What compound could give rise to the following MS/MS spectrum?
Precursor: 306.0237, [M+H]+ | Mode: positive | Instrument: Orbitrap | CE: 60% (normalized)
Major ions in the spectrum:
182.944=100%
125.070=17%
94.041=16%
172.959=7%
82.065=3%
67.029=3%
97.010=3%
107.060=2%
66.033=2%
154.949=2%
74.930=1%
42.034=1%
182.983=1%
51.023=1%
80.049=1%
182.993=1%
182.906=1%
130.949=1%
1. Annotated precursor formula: C13H13BrN3O+
2. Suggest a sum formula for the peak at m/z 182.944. C7H4BrO+
3. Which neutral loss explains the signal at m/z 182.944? C6H9N3
4. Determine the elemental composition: C13H12BrN3O
5. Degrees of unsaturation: 9
6. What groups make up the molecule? amide, benzene ring, pyrimidine, aryl bromide
7. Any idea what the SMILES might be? n1c(C)cc(C)nc1NC(=O)c1ccccc1Br
